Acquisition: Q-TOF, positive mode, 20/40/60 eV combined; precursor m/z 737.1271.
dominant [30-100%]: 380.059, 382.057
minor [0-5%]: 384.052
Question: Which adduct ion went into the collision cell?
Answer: [2M+Na]+
Question: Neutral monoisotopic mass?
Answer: 357.0703
Question: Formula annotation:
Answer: C18H16ClN3OS
Question: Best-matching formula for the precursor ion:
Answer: C36H32Cl2N6NaO2S2+
Question: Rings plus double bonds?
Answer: 12
